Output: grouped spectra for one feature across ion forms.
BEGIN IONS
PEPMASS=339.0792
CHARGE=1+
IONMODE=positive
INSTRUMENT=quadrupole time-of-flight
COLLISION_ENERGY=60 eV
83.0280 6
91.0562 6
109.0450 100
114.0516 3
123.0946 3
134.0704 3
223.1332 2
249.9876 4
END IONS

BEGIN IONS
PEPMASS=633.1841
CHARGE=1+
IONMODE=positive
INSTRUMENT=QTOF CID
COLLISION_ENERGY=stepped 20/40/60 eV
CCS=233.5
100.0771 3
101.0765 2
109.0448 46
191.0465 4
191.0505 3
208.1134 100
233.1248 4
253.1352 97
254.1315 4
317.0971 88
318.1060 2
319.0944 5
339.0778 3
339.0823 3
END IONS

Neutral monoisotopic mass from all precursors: 316.0900 from 339.0792 as [M+Na]+; 316.0884 from 633.1841 as [2M+H]+.
Q: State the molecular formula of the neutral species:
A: C13H17FN2O4S
Q: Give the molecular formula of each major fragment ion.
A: from the [2M+H]+ precursor, 109.0448 C7H6F+
Q: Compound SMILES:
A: COC1CC(C(N)=O)N(S(=O)(=O)Cc2ccc(F)cc2)C1
